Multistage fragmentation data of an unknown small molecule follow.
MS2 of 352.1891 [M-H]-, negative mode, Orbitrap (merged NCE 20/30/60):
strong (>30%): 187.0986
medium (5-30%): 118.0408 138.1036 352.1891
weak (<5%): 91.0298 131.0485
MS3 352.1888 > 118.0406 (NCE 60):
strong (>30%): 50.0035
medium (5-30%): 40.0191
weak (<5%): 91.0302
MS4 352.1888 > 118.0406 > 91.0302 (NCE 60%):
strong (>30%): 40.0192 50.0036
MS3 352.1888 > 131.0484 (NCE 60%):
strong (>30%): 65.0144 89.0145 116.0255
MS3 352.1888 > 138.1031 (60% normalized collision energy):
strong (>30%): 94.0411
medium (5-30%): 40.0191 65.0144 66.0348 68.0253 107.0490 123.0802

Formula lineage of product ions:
C18H22N7O- -(C12H18N4O)-> C6H4N3- -(CHN)-> C5H3N2-
C18H22N7O- -(C11H17N4O)-> C7H5N3-
C18H22N7O- -(C11H10N4O)-> C7H12N3-
- Molecular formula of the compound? C18H23N7O
- What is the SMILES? CCCc1cc(NC(=O)N2CCN(c3ccc(C#N)cn3)CC2)n(C)n1
